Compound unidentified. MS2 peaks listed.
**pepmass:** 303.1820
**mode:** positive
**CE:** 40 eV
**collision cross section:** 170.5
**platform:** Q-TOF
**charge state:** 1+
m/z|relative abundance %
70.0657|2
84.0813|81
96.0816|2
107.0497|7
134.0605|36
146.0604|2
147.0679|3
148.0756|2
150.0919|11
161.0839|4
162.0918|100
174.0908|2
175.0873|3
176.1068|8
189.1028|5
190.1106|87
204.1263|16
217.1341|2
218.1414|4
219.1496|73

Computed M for [M+H]+: 303.1820 - 1.0073 = 302.1747
16 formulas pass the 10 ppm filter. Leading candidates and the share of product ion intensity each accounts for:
C16H22N4O2 +1.5 ppm, 100%
C13H26ClF3N2 +3.5 ppm, 34%
C11H23ClN8 +4.3 ppm, 96%
C9H19FN10O +6.6 ppm, 100%
Fragment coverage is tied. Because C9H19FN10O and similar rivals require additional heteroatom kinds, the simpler C16H22N4O2 is chosen (+1.5 ppm; RDBE 8).
Explained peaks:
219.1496 C13H19N2O+, loss of C3H4N2O
190.1106 C11H14N2O+, loss of C5H9N2O
162.0918 C10H12NO+, loss of C6H11N3O
134.0605 C8H8NO+, loss of C8H15N3O
84.0813 C5H10N+, loss of C11H13N3O2
These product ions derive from COc1cccc(N2CCN(C(C)c3nnc(C)o3)CC2)c1, molecular formula C16H22N4O2.
